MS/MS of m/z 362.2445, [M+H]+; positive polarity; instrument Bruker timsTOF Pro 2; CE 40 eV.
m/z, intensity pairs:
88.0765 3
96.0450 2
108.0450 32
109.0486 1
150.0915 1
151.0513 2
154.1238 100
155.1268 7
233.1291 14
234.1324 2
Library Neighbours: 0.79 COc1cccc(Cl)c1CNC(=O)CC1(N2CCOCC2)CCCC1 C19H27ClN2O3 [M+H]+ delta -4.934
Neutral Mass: 361.2365
Formula: C20H31N3O3
Smiles: CC(C)Oc1ccc(CNC(=O)CC2(N3CCOCC3)CCCC2)cn1
